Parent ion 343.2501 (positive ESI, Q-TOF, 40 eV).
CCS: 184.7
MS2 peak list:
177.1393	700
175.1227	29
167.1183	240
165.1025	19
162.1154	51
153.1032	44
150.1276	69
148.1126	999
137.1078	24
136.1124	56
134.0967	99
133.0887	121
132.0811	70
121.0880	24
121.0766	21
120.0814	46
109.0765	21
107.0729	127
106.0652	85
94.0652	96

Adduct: [M+H]+. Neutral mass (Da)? 342.2420. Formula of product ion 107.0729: C7H9N+. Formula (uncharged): C20H30N4O. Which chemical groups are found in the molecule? secondary amine; pyridine; pyrazole. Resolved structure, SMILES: CC(C)(C)c1ccncc1CNCC1CCOC1c1cnn(CC)c1.
